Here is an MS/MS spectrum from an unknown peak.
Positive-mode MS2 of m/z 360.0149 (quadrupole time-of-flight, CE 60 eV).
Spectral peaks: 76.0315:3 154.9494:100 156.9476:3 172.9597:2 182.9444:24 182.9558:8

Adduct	[M+H]+
Formula	C16H11BrFN3O
Smiles	c1(NC(=O)c2cccc(Br)c2)cnn(-c2ccccc2F)c1
Name	3-bromo-N-[1-(2-fluorophenyl)-1H-pyrazol-4-yl]benzamide
